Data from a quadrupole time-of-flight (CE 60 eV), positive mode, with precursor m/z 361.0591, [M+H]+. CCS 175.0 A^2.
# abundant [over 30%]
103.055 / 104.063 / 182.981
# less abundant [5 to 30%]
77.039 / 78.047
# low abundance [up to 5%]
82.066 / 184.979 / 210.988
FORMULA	C14H21BrN2O2S
SMILES	CNC1CCN(S(=O)(=O)c2cc(C)c(Br)cc2C)CC1
NAME	1-(4-bromo-2,5-dimethylbenzenesulfonyl)-N-methylpiperidin-4-amine
